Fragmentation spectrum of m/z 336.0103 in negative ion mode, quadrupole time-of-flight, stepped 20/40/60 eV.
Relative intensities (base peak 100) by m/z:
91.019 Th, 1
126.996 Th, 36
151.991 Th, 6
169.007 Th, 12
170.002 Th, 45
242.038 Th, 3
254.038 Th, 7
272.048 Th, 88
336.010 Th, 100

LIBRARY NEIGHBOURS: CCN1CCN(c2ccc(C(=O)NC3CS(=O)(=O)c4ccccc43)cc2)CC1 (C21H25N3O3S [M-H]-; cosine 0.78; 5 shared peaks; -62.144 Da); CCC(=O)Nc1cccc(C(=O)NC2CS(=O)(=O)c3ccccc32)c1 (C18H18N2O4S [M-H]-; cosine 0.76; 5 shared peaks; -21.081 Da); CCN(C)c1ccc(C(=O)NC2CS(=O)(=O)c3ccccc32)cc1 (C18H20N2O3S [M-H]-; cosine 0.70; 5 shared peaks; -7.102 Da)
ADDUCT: [M-H]-
CANDIDATE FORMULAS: C15H12ClNO4S (+0.1 ppm), C8H11F4N3O3S2 (-0.7 ppm), C11H2F3N7O3 (+1.3 ppm), C9H7F3N5O4P (-3.6 ppm), C11H14Cl2N3O3P (+7.7 ppm); 101 CHNOPSFCl formulas within 10 ppm
FORMULA: C15H12ClNO4S
PRECURSOR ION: C15H11ClNO4S-
SMILES: O=C(NC1CS(=O)(=O)c2ccccc21)c1cc(Cl)ccc1O
NAME: 5-chloro-N-(1,1-dioxo-2,3-dihydro-1lambda6-benzothiophen-3-yl)-2-hydroxybenzamide
